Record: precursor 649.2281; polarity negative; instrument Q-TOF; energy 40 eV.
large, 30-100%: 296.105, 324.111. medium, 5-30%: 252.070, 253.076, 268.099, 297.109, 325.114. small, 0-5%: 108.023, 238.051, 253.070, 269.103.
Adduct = [2M-H]-
Neutral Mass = 325.1175
Formula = C16H15N5O3
Fragments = 324.111 C16H14N5O3-
Groups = amide, methoxy, benzene ring
Smiles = COc1cc(OC)cc(C(=O)Nc2cccc(-c3nnn[nH]3)c2)c1
Name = 3,5-dimethoxy-N-[3-(1H-1,2,3,4-tetrazol-5-yl)phenyl]benzamide
